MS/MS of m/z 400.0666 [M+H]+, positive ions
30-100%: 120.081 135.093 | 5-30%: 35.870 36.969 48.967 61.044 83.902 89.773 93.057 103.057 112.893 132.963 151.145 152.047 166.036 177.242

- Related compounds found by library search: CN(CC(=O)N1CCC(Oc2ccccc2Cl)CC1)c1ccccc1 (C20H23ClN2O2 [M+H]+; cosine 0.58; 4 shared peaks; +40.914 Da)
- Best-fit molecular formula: C19H18BrN3O2
- Compound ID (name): 5-bromo-N-[1-(3-acetamidophenyl)ethyl]-1H-indole-2-carboxamide
- Structure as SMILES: CC(=O)Nc1cccc(C(C)NC(=O)c2cc3cc(Br)ccc3[nH]2)c1
- Instrument: Bruker timsTOF Pro 2
- Which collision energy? 60 eV
- CCS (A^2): 200.8
